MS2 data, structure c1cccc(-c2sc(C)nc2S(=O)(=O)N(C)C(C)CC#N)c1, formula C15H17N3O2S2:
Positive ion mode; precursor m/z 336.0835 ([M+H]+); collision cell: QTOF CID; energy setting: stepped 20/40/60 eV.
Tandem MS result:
89.040 20
121.011 54
133.011 54
196.975 28
238.000 27 C10H8NO2S2+
269.042 34 C11H13N2O2S2+
295.058 76 C13H15N2O2S2+
336.084 100 C15H18N3O2S2+
Collision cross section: 168.2
